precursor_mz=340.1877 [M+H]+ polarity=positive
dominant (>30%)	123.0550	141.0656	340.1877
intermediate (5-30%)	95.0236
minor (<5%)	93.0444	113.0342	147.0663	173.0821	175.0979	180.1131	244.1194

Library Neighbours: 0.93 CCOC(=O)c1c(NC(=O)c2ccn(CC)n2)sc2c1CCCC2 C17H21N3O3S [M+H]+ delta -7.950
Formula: C17H21N7O
Precursor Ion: C17H22N7O+
Smiles: CCn1ccc(C(=O)N2CCCN(c3nnc4ccccn34)CC2)n1
Instrument: Orbitrap ID-X
Collision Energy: NCE 20/45/60 merged
